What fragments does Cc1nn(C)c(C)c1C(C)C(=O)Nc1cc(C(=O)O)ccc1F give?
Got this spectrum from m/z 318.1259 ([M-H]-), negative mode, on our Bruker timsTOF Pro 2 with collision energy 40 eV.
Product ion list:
peaks = [
    (90.035, 0.08, "C6H4N-"),
    (94.066, 0.05, "C6H8N-"),
    (106.067, 0.05),
    (107.038, 0.92, "C6H5NO-"),
    (108.046, 0.97, "C6H6NO-"),
    (110.041, 0.66, "C6H5FN-"),
    (118.030, 1.00, "C7H4NO-"),
    (132.069, 0.09, "C8H8N2-"),
    (135.093, 0.06, "C8H11N2-"),
    (147.093, 0.25, "C9H11N2-"),
    (163.089, 0.04),
    (213.103, 0.07),
    (224.082, 0.14),
    (238.099, 0.17, "C14H12N3O-"),
    (239.107, 0.71),
    (254.131, 0.37)
]
Ion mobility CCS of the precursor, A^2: 170.9
